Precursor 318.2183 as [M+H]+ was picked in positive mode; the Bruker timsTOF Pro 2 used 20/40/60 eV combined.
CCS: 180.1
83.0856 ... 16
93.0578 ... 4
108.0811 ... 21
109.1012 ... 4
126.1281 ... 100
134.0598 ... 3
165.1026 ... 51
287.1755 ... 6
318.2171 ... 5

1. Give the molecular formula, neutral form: C18H27N3O2
2. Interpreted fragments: 165.1026 C9H13N2O+, 126.1281 C8H16N+, 108.0811 C7H10N+
3. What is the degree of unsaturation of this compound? 7
4. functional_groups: amide; primary amine; benzene ring
5. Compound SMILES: CNC(=O)c1ccc(C)c(NC(=O)C(N)CC2CCCCC2)c1
